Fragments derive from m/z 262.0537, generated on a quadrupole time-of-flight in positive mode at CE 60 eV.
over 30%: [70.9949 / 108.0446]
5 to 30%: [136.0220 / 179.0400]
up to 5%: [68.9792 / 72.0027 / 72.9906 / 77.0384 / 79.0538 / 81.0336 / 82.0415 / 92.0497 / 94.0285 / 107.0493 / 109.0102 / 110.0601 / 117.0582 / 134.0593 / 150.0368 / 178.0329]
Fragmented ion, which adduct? [M+H]+. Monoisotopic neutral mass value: 261.0460. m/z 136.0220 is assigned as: C7H6NS+. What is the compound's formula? C13H11NO3S. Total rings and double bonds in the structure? 9. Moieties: ester; furan; thiazole; alkyne. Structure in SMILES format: C#CCOC(=O)Cc1csc(-c2ccc(C)o2)n1.
